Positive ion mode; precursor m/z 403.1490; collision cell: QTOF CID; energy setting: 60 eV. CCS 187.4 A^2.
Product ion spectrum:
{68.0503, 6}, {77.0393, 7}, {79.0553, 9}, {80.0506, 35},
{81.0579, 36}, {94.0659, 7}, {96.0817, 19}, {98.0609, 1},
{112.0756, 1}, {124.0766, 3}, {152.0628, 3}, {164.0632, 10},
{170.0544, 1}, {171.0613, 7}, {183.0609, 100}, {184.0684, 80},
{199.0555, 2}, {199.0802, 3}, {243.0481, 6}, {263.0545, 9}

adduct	[M+H]+
formula	C21H23FN2O3S
smiles	CCc1onc(C)c1CNC(c1ccc(F)cc1)c1cccc(S(C)(=O)=O)c1
